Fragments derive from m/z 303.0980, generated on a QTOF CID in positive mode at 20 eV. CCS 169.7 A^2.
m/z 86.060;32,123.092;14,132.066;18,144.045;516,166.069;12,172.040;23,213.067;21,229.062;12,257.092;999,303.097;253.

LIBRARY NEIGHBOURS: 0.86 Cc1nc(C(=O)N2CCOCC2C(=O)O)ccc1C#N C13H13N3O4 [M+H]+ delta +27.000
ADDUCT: [M+H]+
CANDIDATE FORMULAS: C15H14N2O5 (+1.5 ppm), C12H15FN2O6 (-2.3 ppm), C9H15N6O4P (+4.9 ppm), C8H19FN4O3S2 (+8.2 ppm); 52 CHNOPSFCl formulas within 10 ppm
FORMULA: C15H14N2O5
RDBE: 10
SMILES: O=C(O)C1CN(C(=O)c2cc(-c3ccccc3)no2)CCO1
